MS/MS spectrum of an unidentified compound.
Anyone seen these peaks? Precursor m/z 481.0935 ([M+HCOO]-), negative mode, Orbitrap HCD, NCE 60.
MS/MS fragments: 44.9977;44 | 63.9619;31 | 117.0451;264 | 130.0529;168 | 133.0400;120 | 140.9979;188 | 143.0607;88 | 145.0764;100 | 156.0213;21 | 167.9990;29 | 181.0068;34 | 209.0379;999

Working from [M+HCOO]-: M = 481.0935 - 44.9982 = 436.0953 Da.
The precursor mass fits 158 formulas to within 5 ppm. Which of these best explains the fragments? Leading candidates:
C20H16N6O4S -0.2 ppm, 100%
C12H17F5N6O4S +0.2 ppm, 100%
C16H21FN2O9S +0.3 ppm, 100%
C18H18F2N6OS2 +0.3 ppm, 100%
C19H21ClN4O4S -4.4 ppm, 100%
Both C19H21ClN4O4S and C20H16N6O4S account for the product ions equally. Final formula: C19H21ClN4O4S (-4.4 ppm, RDBE 11).
Which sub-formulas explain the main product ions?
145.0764 C9H9N2-, loss of C11H13ClN2O6S
133.0400 C7H5N2O-, loss of C13H17ClN2O5S
130.0529 C8H6N2-, loss of C12H16ClN2O6S
117.0451 C7H5N2-, loss of C13H17ClN2O6S
63.9619 O2S-, loss of C20H22ClN4O4
Correct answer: COc1ccc(Cl)cc1NC(=O)NCCN1c2ccccc2N(C2CC2)S1(=O)=O with formula C19H21ClN4O4S
